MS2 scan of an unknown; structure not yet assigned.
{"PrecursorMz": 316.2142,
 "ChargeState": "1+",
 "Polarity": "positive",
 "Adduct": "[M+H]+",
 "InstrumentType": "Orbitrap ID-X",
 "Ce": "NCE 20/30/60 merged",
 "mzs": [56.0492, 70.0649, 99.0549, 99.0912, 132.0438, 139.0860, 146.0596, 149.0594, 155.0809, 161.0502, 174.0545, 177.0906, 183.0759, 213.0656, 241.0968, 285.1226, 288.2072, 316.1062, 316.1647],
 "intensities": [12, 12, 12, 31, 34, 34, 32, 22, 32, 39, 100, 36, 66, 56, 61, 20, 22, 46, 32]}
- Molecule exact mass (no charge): 315.2059
- Which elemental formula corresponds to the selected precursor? C17H26N5O+
- Give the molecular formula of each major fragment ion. 177.0906 C9H11N3O+; 149.0594 C7H7N3O+; 56.0492 C3H6N+
- How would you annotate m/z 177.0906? C9H11N3O+
- Loss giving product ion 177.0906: C8H15N2
- MolecularFormula: C17H25N5O
- Anyone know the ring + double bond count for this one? 8
- Substructure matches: alcohol, secondary amine, tertiary amine, benzene ring, piperazine
- 2D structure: Cc1ccccc1C(O)Cn1cc(CCN2CCNCC2)nn1
- Any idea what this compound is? 1-(2-methylphenyl)-2-{4-[2-(piperazin-1-yl)ethyl]-1H-1,2,3-triazol-1-yl}ethan-1-ol
